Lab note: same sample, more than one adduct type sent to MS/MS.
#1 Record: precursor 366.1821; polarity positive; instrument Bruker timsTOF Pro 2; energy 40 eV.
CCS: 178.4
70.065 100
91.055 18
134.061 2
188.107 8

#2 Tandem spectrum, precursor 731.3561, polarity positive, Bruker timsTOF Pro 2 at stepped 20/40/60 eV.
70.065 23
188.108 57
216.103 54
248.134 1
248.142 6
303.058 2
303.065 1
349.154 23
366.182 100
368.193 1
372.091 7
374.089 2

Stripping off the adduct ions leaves 365.1748 from 366.1821 as [M+H]+; 365.1744 from 731.3561 as [2M+H]+.
formula	C21H23N3O3
fragments	from the [M+H]+ precursor, 188.107 C12H14NO+; 91.055 C7H7+; 70.065 C4H8N+
smiles	NC(=O)c1ccc(CNC(=O)C2CCCN2C(=O)Cc2ccccc2)cc1
